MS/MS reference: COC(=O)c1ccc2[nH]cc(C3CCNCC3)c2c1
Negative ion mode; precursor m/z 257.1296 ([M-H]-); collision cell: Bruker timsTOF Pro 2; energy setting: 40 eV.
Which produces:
strong (>30%): 198.116 [C13H14N2-]
medium (5-30%): 257.129 [C15H17N2O2-] 142.066 [C10H8N-] 200.072 [C12H10NO2-] 141.057 [C10H7N-]
weak (<5%): 154.066 [C11H8N-] 169.077 [C11H9N2-] 168.082 [C12H10N-] 213.079 [C13H11NO2-]
CCS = 165.4
